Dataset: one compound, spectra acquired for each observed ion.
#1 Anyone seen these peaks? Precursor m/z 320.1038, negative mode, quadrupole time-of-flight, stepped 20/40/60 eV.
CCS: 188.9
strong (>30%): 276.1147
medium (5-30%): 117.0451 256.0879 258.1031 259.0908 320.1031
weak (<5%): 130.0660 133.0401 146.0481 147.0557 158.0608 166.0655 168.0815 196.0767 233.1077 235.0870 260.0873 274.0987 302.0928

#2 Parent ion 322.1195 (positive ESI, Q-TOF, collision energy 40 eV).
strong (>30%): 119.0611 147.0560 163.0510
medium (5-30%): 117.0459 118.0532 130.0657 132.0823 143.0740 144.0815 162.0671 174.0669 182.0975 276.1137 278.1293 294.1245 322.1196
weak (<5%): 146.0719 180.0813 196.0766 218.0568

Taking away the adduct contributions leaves 321.1111 from 320.1038 as [M-H]-, 321.1122 from 322.1195 as [M+H]+.
Question: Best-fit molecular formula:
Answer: C18H15N3O3
Question: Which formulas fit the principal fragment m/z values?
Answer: from the [M+H]+ precursor, 174.0669 C9H8N3O+; 147.0560 C8H7N2O+; 144.0815 C10H10N+; 143.0740 C10H9N+; 119.0611 C7H7N2+
Question: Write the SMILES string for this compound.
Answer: O=C(O)C1Cc2ccccc2CN1C(=O)c1ccc2nccn2c1
